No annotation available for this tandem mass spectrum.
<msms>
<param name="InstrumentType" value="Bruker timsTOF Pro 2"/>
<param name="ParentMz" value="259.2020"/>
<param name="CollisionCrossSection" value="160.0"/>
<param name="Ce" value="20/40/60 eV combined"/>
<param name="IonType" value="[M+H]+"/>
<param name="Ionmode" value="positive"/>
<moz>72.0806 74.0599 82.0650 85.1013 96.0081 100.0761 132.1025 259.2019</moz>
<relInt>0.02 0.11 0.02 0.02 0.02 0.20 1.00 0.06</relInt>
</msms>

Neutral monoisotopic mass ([M+H]+): 259.2020 - 1.0073 = 258.1947 Da
Against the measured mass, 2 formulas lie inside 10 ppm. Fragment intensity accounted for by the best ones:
C13H26N2O3 +1.5 ppm, 98%
C11H23FN6 -8.1 ppm, 26%
m/z 132.1025 -> C6H14NO2+ (from C13H26N2O3); no match within C11H23FN6.
Formula C13H26N2O3 matches the most product ion signal (+1.5 ppm, 2 rings plus double bonds).
Breaking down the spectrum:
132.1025 C6H14NO2+, loss of C7H13NO
100.0761 C5H10NO+, loss of C8H17NO2; methylene-morpholinium
74.0599 C3H8NO+, loss of C10H19NO2
Substructure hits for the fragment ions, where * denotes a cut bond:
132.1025 *N1CCOC(COC)C1
100.0761 *CC1CN(*)CCO1
74.0599 *C(=O)NC(*)C
Everything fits N-(3,3-dimethylbutan-2-yl)-2-(methoxymethyl)morpholine-4-carboxamide, C13H26N2O3, SMILES COCC1CN(C(=O)NC(C)C(C)(C)C)CCO1.
